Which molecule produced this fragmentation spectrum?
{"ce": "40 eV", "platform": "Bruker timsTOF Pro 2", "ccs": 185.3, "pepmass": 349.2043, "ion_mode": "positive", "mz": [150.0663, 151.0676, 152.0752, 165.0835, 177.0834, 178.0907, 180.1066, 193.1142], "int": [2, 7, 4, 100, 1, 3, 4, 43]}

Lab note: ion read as [M+H]+, so M = 349.2043 - 1.0073 = 348.1970 Da.
formula_candidates=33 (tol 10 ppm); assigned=C18H25FN4O2; error=+2.5 ppm; rdbe=8
Identify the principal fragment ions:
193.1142 C11H14FN2+, loss of C7H12N2O2
180.1066 C10H13FN2+, loss of C8H13N2O2
165.0835 C9H10FN2+, loss of C9H16N2O2
152.0752 C8H9FN2+, loss of C10H17N2O2
151.0676 C8H8FN2+, loss of C10H18N2O2
Matched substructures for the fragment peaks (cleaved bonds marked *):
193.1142 *CN1CCCN(C)c2ccc(F)cc21
180.1066 *N1CCCN(C)c2ccc(F)cc21
165.0835 *N1CCCN(*)c2cc(F)ccc21
Compound: 2-(8-fluoro-5-methyl-2,3,4,5-tetrahydro-1H-1,5-benzodiazepin-1-yl)-N-(2-oxoazepan-3-yl)acetamide. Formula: C18H25FN4O2. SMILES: C1CCCC(NC(=O)CN2CCCN(C)c3ccc(F)cc32)C(=O)N1.
